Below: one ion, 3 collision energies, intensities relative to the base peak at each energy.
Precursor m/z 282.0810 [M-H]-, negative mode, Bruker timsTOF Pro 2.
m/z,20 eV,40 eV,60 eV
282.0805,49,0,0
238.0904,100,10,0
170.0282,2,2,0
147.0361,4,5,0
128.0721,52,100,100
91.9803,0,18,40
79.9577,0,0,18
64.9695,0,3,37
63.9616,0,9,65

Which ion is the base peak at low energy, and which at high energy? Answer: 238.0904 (C12H16NO2S-) and 128.0721 (C6H10NO2-), respectively.
fragments: 238.0904 C12H16NO2S-; 128.0721 C6H10NO2-; 91.9803 CH2NO2S-; 79.9577 O3S-; 64.9695 HO2S-; 63.9616 O2S-
formula: C13H17NO4S
smiles: O=C(O)C1CCCN(S(=O)(=O)Cc2ccccc2)C1
